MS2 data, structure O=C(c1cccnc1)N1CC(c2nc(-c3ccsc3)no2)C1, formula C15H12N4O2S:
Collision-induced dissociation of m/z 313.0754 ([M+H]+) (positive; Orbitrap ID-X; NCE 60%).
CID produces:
>30%: 96.0440 / 124.0389. 5-30%: 55.0176 [C3H3O+] / 78.0335 [C5H4N+] / 135.0549 [C7H7N2O+]. <5%: 105.0442 [C6H5N2+] / 106.0284 [C6H4NO+] / 137.0164 [C6H5N2S+].
